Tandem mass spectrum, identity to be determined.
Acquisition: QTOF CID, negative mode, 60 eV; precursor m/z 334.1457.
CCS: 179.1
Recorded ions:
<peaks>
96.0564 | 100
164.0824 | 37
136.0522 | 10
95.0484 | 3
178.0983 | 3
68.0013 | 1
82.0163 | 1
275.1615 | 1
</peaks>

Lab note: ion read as [M-H]-, so M = 334.1457 + 1.0073 = 335.1530 Da.
Taking C14H21N7OS from the 43 candidates at 10 ppm (+0.4 ppm error, RDBE 8).
Annotated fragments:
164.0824 C8H10N3O-, loss of C6H10N4S
96.0564 C4H6N3-, loss of C10H14N4OS
95.0484 C6H7O-, loss of C8H13N7S
Substructures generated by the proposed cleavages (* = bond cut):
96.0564 *n1nc(C)nc1C
The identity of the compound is Cc1nc(C)n(CC2CCCCN2CC(=O)Nc2nncs2)n1, formula C14H21N7OS.
